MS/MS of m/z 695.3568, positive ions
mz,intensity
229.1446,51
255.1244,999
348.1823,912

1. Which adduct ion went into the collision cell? [2M+H]+
2. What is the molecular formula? C20H21N5O
3. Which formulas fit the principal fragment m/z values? 348.1823 C20H22N5O+; 255.1244 C14H15N4O+; 229.1446 C13H17N4+
4. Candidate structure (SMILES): O=C(Nc1ccccc1)Nc1ccc(-c2nnc3n2CCCCC3)cc1
5. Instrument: Bruker timsTOF Pro 2
6. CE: 60 eV
7. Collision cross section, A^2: 277.8
